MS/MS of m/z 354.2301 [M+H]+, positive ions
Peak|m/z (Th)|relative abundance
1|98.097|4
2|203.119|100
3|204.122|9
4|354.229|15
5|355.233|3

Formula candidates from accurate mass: C20H27N5O (+3.6 ppm), C17H31N5OS (-6.0 ppm), C18H37Cl2NO (-6.8 ppm), C15H27F4N5 (+7.3 ppm); 22 CHNOPSFCl formulas within 10 ppm
State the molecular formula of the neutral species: C20H27N5O
Inferred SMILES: O=C(c1ccc(N2CCCCCC2)nc1)N1CCCC(c2ccn[nH]2)C1
Instrument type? Bruker timsTOF Pro 2
CE: stepped 20/40/60 eV
